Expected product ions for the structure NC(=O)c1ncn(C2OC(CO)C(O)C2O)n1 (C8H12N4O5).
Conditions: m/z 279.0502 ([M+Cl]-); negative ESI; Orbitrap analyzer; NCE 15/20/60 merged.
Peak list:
41.9981  10% CNO-; 68.0250  10% C2H2N3-; 111.0308  94% C3H3N4O-; 243.0722  7%; 279.0491  100%
